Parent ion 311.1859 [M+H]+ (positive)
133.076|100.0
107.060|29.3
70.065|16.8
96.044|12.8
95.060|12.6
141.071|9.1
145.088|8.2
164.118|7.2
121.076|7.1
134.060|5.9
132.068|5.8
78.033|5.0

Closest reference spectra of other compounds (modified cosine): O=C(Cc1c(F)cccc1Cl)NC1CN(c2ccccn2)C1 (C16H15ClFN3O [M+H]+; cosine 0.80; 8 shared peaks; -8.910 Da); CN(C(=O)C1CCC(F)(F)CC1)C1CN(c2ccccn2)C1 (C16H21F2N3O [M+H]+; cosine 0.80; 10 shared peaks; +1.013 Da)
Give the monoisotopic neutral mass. 310.1794
Which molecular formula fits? C18H22N4O
Top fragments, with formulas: 133.076 C8H9N2+, 107.060 C6H7N2+, 96.044 C5H6NO+, 95.060 C5H7N2+, 70.065 C4H8N+
SMILES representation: c1(C)ccc(NC(=O)N(C)C2CN(c3ccccn3)C2)cc1C
Instrument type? Orbitrap ID-X
Which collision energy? NCE 60
